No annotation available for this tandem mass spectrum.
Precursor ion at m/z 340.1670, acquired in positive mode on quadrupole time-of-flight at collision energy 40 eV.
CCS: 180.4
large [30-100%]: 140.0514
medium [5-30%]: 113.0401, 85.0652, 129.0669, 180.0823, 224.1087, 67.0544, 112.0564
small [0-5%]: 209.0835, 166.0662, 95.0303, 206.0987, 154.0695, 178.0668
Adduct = [M+H]+
Neutral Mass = 339.1594
Precursor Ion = C16H23FN3O4+
Fragments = 224.1087 C12H15FNO2+, 180.0823 C10H11FNO+, 140.0514 C7H7FNO+, 129.0669 C5H9N2O2+, 113.0401 C6H6FO+, 112.0564 C6H7FN+, 85.0652 C5H9O+, 67.0544 C5H7+
Formula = C16H22FN3O4
Rdbe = 7
Groups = amide; imide; aniline nitrogen; urea; benzene ring; aryl fluoride
Smiles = CCNC(=O)NC(=O)CNc1cc(F)ccc1OCC1CCCO1
